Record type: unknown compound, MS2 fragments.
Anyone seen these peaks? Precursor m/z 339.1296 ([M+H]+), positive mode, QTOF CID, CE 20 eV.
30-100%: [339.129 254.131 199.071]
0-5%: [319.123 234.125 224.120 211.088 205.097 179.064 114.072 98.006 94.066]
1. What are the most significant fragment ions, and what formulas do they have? 319.123 C15H19N4O2S+, 254.131 C12H17FN3O2+, 224.120 C11H15FN3O+, 211.088 C10H12FN2O2+, 199.071 C9H12FN2S+
2. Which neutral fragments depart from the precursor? FH (hydrogen fluoride) to 319.123
3. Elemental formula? C15H19FN4O2S
4. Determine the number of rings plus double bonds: 8
5. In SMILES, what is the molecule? Cc1cc(C(=O)N(C)CC2CC(F)CN2Cc2nccs2)no1
